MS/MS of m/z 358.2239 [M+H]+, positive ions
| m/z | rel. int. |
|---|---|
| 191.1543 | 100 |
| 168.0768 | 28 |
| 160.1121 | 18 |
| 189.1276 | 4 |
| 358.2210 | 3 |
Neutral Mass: 357.2165
Formula: C19H27N5O2
Smiles: COCCn1ccc(NC(=O)N(C)C2CCCN(c3ccccc3)C2)n1
Name: 3-[1-(2-methoxyethyl)-1H-pyrazol-3-yl]-1-methyl-1-(1-phenylpiperidin-3-yl)urea
Instrument: Orbitrap ID-X
Collision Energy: 15% (normalized)
